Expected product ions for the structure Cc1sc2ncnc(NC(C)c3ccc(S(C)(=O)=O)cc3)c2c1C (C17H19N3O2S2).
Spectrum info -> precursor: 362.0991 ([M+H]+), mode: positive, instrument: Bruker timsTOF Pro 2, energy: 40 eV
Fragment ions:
MAJOR [>30%] at m/z 180.0596 [C8H10N3S+].
MODERATE [5-30%] at m/z 121.0651 163.0329 [C8H7N2S+] 182.0551.
MINOR [<5%] at m/z 153.0487 183.0485 [C9H11O2S+].
